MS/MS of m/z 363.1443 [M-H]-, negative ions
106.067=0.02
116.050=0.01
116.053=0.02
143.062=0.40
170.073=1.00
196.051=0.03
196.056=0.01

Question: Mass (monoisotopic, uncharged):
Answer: 364.1511
Question: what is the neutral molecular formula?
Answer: C18H19F3N4O
Question: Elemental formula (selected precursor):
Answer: C18H18F3N4O-
Question: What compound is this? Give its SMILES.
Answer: O=C(Nc1cnc(-c2ccccc2)nc1)N1CCC(C(F)(F)F)C1(C)C
Question: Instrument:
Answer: Bruker timsTOF Pro 2
Question: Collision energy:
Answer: 60 eV
Question: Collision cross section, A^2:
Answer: 186.2
